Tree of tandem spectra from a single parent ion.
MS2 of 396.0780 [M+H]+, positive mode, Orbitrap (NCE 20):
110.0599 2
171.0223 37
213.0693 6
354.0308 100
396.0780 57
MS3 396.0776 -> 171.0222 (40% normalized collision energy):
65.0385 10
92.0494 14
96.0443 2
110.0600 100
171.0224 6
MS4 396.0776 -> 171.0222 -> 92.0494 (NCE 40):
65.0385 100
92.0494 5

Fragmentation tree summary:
C17H19ClN3O4S+ -(C11H12ClNO2)-> C6H7N2O2S+ -(HNO2S)-> C6H6N+
1. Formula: C17H18ClN3O4S
2. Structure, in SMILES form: c1(CN(C(C)C)S(=O)(=O)c2cc3c(cc2Cl)NC(=O)CO3)ccccn1
